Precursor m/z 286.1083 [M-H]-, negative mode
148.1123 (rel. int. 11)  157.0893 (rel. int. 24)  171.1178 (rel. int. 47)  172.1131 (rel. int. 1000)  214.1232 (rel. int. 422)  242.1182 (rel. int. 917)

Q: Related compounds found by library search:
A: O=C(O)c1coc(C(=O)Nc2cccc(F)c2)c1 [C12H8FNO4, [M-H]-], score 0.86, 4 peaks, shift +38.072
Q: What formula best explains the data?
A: C16H17NO4
Q: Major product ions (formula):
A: 242.1182 C15H16NO2-; 214.1232 C14H16NO-; 172.1131 C12H14N-
Q: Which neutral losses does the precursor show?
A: CO2 (carbon dioxide) to 242.1182
Q: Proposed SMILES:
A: CCc1ccc(CC)c(NC(=O)c2cc(C(=O)O)co2)c1
Q: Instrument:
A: Bruker timsTOF Pro 2
Q: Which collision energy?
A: 20 eV
Q: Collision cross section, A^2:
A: 192.8
